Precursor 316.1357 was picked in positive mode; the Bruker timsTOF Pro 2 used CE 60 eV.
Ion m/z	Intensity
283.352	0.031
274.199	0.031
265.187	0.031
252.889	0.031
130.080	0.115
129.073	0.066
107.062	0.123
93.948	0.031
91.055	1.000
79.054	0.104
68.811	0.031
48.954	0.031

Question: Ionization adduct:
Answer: [M+H]+
Question: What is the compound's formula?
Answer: C18H21NO2S
Question: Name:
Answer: 2-(methanesulfonylmethyl)-N-[(2-phenylcyclopropyl)methyl]aniline
Question: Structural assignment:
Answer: CS(=O)(=O)Cc1ccccc1NCC1CC1c1ccccc1
